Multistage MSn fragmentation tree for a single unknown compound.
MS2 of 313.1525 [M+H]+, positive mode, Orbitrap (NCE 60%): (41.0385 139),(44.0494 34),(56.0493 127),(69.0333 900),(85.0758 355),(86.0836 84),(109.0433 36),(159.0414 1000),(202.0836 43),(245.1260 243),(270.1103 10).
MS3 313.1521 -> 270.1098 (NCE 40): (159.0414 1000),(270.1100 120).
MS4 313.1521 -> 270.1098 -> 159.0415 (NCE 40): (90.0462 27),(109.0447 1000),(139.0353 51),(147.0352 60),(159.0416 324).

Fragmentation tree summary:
C16H20F3N2O+ -(C2H5N)-> C14H15F3NO+ -(C6H9NO)-> C8H6F3+
1. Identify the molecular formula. C16H19F3N2O
2. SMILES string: FC(F)(F)c1ccc(CN2CCN(C(=O)C3CC3)CC2)cc1
3. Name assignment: 1-cyclopropanecarbonyl-4-{[4-(trifluoromethyl)phenyl]methyl}piperazine
